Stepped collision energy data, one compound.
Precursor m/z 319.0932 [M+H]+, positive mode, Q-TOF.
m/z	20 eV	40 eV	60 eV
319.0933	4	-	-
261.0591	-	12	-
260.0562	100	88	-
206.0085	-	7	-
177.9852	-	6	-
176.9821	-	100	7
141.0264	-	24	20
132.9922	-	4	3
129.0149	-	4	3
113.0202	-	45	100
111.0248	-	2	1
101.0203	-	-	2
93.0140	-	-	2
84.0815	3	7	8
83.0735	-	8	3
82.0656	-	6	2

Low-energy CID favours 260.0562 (C11H12F2NO2S+), whereas high-energy CID favours 113.0202 (C6H3F2+).
Q: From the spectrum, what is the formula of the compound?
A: C13H16F2N2O3S
Q: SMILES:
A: CNC(=O)C1CCCCN1S(=O)(=O)c1cccc(F)c1F
